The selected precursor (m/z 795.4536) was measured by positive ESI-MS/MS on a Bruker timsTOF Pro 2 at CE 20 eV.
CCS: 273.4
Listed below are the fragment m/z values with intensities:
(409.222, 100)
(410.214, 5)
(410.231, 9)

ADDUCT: [2M+Na]+
FORMULA: C21H30N4O3
